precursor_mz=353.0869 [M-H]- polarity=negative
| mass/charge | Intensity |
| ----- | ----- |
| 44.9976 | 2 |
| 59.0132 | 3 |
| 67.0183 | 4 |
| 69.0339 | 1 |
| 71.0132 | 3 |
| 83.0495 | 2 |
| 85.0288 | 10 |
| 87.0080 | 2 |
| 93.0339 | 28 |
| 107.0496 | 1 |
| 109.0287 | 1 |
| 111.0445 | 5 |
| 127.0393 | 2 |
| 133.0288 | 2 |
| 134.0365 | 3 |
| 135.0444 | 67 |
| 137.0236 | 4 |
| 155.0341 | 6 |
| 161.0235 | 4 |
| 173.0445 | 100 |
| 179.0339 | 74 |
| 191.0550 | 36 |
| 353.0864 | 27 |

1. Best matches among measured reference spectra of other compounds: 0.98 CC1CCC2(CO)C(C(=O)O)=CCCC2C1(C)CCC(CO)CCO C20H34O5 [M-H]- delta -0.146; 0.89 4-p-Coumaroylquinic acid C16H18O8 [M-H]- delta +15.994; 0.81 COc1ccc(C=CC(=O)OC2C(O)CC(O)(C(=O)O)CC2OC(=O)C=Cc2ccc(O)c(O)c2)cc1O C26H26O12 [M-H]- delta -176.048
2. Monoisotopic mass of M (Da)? 354.0951
3. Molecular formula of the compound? C16H18O9
4. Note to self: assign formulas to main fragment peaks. 179.0339 C9H7O4-; 173.0445 C7H9O5-; 135.0444 C8H7O2-
5. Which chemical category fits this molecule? Organic oxygen compounds > Organooxygen compounds > Alcohols and polyols
6. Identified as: Cryptochlorogenic acid
7. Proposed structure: O=C(C=Cc1ccc(O)c(O)c1)OC1C(O)CC(O)(C(=O)O)CC1O
8. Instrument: Orbitrap ID-X
9. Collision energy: NCE 20/30/60 merged
